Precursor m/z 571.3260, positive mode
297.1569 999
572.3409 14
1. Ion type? [2M+Na]+
2. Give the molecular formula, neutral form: C16H22N2O2
3. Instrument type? Bruker timsTOF Pro 2
4. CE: stepped 20/40/60 eV
5. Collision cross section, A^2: 237.6
